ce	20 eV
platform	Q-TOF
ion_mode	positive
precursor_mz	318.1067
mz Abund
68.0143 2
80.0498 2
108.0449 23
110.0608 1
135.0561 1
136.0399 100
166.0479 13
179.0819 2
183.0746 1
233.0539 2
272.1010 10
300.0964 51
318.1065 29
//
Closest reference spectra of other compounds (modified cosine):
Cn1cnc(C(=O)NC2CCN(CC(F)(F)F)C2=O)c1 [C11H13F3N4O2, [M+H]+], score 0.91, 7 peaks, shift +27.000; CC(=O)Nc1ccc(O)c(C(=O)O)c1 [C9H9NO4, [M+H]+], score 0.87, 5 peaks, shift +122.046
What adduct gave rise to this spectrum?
[M+H]+
Formula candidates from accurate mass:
C9H24N3O3PS2 (-0.8 ppm), C13H14F3N3O3 (+2.2 ppm), C11H19N5O2S2 (+4.4 ppm), C21H13F2N (-6.9 ppm); 53 CHNOPSFCl formulas within 10 ppm
Formula:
C13H14F3N3O3
What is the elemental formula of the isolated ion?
C13H15F3N3O3+
Note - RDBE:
7
Identify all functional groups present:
amide, lactam, trifluoromethyl
Report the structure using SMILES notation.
C1(=O)C(NC(=O)c2conc2C2CC2)CCN1CC(F)(F)F
